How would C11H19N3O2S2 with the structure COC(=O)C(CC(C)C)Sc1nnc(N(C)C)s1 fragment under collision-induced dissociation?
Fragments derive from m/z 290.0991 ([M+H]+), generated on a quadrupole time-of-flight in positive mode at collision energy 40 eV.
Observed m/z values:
strong (>30%): 71.061 88.022 162.016
medium (5-30%): 104.041 126.067 128.028 131.982 161.008 230.079
weak (<5%): 103.033 154.135 188.032
